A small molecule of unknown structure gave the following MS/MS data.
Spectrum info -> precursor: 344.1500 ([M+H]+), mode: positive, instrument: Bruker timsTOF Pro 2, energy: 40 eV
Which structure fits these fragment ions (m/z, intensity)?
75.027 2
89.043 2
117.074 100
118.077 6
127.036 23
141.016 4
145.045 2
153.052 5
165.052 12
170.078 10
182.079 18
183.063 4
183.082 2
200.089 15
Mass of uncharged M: 343.1418
Ion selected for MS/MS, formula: C17H24F2NO2S+
For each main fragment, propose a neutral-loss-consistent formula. 182.079 C10H10F2N+, 127.036 C7H5F2+, 117.074 C6H13S+
Formula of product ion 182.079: C10H10F2N+
Mass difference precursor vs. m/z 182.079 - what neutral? C7H14O2S
Molecular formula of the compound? C17H23F2NO2S
Sum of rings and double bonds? 6
What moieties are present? amide; thioether; benzene ring; aryl fluoride
Proposed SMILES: CCSC(C(=O)NC1CCOC1c1ccc(F)c(F)c1)C(C)C
Any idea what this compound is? rac-N-[(2R,3S)-2-(3,4-difluorophenyl)oxolan-3-yl]-2-(ethylsulfanyl)-3-methylbutanamide
